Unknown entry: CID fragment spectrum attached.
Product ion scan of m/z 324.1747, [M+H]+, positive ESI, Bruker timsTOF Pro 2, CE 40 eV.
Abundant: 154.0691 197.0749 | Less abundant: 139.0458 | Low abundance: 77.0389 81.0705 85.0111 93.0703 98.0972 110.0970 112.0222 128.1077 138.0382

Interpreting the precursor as [M+H]+ gives M = 324.1747 - 1.0073, i.e. 323.1674 Da.
Searched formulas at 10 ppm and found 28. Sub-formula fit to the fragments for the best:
C13H26FN3O3S -1.4 ppm, 52%
C16H25N3O2S +2.1 ppm, 100%
C14H30NO3PS -3.0 ppm, 52%
C14H27FNO4P +3.9 ppm, 52%
C9H22FN9OS +6.9 ppm, 100%
Equal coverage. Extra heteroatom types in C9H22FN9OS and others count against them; C16H25N3O2S stands (+2.1 ppm, RDBE 6).
Key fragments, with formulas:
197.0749 C9H13N2OS+, loss of C7H13NO
154.0691 C8H12NS+, loss of C8H14N2O2
139.0458 C7H9NS+, loss of C9H17N2O2
128.1077 C7H14NO+, loss of C9H12N2OS
110.0970 C7H12N+, loss of C9H14N2O2S
Solution: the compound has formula C16H25N3O2S and SMILES CC(C)c1nc(CCNC(=O)N2CCC3(CCO3)CC2)cs1.
